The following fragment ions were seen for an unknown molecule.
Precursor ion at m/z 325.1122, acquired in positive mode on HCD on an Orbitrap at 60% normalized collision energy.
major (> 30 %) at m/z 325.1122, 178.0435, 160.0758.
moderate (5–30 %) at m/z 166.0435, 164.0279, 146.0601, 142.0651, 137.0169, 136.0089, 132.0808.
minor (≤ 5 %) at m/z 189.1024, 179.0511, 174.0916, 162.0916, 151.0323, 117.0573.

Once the [M+H]+ adduct is accounted for, M = 325.1122 - 1.0073 = 324.1049 Da.
Against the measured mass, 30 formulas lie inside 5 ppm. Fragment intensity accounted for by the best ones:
C17H16N4OS +1.4 ppm, 100%
C14H17FN4O2S -2.2 ppm, 100%
C16H18ClFN2O2 +2.6 ppm, 100%
Rather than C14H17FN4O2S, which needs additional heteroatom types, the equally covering C17H16N4OS is selected (+1.4 ppm, RDBE 12).
Top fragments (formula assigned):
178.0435 C8H8N3S+, loss of C9H9NO
164.0279 C7H6N3S+, loss of C10H11NO
160.0758 C10H10NO+, loss of C7H7N3S
137.0169 C6H5N2S+, loss of C11H12N2O
136.0089 C6H4N2S+, loss of C11H13N2O
Product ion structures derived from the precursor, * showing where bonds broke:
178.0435 *CN(C*)c1nc2cnccc2s1
137.0169 *c1nc2cnccc2s1
136.0089 *c1nc2cnccc2s1
Pretty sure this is O=c1cccc2n1CC1CC2CN(c2nc3cnccc3s2)C1 - formula checks out as C17H16N4OS.
